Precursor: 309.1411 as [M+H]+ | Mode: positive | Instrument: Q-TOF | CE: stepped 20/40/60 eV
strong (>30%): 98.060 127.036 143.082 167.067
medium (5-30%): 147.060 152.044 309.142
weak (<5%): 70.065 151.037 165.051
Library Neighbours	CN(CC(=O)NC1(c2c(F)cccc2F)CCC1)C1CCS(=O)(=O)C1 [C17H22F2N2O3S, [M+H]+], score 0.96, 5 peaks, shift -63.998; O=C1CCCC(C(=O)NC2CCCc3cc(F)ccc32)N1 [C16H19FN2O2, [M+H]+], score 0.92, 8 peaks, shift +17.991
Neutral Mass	308.1336
Formula	C16H18F2N2O2
Fragments	167.067 C10H9F2+; 165.051 C10H7F2+; 152.044 C9H6F2+; 147.060 C10H8F+; 143.082 C6H11N2O2+; 127.036 C7H5F2+; 98.060 C5H8NO+; 70.065 C4H8N+
Smiles	O=C1CCCC(C(=O)NC2CCCc3c(F)cc(F)cc32)N1
